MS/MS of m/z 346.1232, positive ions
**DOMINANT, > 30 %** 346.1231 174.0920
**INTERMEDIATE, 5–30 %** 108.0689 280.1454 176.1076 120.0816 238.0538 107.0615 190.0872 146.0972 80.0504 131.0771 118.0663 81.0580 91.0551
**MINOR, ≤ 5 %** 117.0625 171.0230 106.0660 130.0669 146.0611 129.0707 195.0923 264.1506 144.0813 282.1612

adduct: [M+H]+
candidate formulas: C9H21ClFN7O2S (+2.7 ppm), C17H19N3O3S (+3.5 ppm), C16H18F3NO4 (-8.3 ppm); 70 CHNOPSFCl formulas within 10 ppm
formula: C17H19N3O3S
smiles: Cc1ccc(NS(=O)(=O)c2ccc(N3CCCC3=O)cc2C)nc1
instrument: Bruker timsTOF Pro 2
collision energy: 20/40/60 eV combined
